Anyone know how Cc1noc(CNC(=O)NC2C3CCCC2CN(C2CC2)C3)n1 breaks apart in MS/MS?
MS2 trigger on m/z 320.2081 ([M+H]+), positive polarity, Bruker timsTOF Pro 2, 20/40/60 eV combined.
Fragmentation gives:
320.208;100%
207.150;46%
165.102;20%
164.144;10%
181.170;10%
70.065;6%
95.086;6%
96.081;3%
Collision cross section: 176.0
